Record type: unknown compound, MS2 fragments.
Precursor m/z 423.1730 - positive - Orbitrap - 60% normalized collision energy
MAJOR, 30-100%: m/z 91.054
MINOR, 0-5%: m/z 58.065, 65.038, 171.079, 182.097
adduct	[M+H]+
neutral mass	422.1664
precursor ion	C24H27N2O3S+
fragments	91.054 C7H7+, 65.038 C5H5+
formula	C24H26N2O3S
rdbe	13
groups	amide, aniline nitrogen, sulfonamide, benzene ring
smiles	CCCCN(Cc1ccccc1)C(=O)c1ccc(S(=O)(=O)Nc2ccccc2)cc1
